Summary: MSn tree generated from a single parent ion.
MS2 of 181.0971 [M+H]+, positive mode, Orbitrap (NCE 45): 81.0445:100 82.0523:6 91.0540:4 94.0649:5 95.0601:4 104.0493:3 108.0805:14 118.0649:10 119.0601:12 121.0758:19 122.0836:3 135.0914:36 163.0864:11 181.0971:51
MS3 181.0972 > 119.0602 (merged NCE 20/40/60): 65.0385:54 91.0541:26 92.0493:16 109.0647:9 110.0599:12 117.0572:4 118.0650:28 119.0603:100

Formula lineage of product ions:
C9H13N2O2+ -(C2H6O2)-> C7H7N2+
Elemental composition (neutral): C9H12N2O2. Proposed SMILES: O=C(O)CC1CCn2cncc2C1.
